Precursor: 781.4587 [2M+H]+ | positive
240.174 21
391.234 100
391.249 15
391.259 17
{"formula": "C20H30N4O4", "fragments": "391.234 C20H31N4O4+", "groups": "amide, methoxy, tertiary amine, benzene ring, piperazine, morpholine", "smiles": "COc1ccc(NC(=O)C(C)N2CCN(CC(=O)N3CCOCC3)CC2)cc1", "name": "N-(4-methoxyphenyl)-2-{4-[2-(morpholin-4-yl)-2-oxoethyl]piperazin-1-yl}propanamide", "instrument": "Bruker timsTOF Pro 2", "collision_energy": "20/40/60 eV combined", "ccs": "293.6"}
